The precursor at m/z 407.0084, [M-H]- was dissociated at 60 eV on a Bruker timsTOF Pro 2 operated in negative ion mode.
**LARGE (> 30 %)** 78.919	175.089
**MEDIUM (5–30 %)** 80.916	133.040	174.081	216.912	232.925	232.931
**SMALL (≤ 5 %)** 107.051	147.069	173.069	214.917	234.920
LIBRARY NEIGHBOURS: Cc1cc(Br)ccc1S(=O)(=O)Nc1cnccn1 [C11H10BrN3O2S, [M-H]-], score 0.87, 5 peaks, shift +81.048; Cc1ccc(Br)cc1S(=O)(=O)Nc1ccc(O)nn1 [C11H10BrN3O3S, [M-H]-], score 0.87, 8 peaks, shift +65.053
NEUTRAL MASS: 408.0143
FORMULA: C17H17BrN2O3S
FRAGMENTS: 232.931 C7H6BrO2S-; 175.089 C10H11N2O-; 174.081 C10H10N2O-; 133.040 C7H5N2O-; 78.919 Br-
DIAGNOSTIC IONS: 78.919 = bromide
SMILES: O=C(Nc1ccc(NS(=O)(=O)c2cc(Br)ccc2C)cc1)C1CC1
NAME: N-[4-(5-bromo-2-methylbenzenesulfonamido)phenyl]cyclopropanecarboxamide
